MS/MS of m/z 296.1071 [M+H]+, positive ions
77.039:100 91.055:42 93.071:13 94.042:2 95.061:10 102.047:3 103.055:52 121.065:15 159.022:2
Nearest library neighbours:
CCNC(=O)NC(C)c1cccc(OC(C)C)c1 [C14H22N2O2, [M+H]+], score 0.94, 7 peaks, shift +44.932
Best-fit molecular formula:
C13H17N3O3S
Which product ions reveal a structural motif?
91.055 = benzyl/tropylium, 77.039 = phenyl
Functional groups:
phenol; sulfonamide; benzene ring; imidazole
What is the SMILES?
Cc1nc(S(=O)(=O)NC(C)c2cccc(O)c2)cn1C
Which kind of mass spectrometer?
Bruker timsTOF Pro 2
Which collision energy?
60 eV
Collision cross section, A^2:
162.5
